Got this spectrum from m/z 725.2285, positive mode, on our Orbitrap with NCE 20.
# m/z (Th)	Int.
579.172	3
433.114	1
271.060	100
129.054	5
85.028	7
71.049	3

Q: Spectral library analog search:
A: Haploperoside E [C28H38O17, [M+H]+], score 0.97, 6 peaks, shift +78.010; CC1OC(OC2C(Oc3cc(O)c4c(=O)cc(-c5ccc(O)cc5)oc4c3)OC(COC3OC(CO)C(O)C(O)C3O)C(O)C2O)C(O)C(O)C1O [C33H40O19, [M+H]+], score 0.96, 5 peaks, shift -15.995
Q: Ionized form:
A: [M+H]+
Q: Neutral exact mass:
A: 724.2215
Q: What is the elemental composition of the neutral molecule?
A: C33H40O18
Q: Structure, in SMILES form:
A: C1(O)C(O)C(C)OC(OCC2OC(Oc3cc(O)c4c(=O)cc(-c5ccc(O)cc5)oc4c3)C(OC3OC(C)C(O)C(O)C3O)C(O)C2O)C1O
Q: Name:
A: Ligustroflavone
